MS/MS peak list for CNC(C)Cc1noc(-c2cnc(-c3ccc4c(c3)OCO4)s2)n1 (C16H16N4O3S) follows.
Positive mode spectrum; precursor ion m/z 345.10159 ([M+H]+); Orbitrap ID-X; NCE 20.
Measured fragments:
INTENSE [above 30% of base peak]: m/z 58.06506	97.07591	232.00623	345.10099
MODERATE [5-30%]: m/z 198.06936	206.02707	249.03279	288.04370
FAINT [below 5%]: m/z 115.08651	204.01160	278.05930	328.07446
